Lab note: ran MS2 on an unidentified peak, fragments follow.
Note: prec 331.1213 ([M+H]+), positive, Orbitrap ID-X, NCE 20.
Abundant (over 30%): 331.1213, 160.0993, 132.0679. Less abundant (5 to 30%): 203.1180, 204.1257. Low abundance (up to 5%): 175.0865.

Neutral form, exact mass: 330.1135
Report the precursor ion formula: C18H20ClN2O2+
Assign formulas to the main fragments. 204.1257 C12H16N2O+, 203.1180 C12H15N2O+, 175.0865 C10H11N2O+, 160.0993 C10H12N2+, 132.0679 C8H8N2+
Fragment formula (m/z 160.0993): C10H12N2+
Product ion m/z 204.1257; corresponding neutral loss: C6H4ClO
Give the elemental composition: C18H19ClN2O2
What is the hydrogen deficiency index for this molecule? 10
Detected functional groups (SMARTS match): benzene ring, imidazole, aryl chloride
What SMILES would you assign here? CCOCCn1c(COc2ccc(Cl)cc2)nc2ccccc21
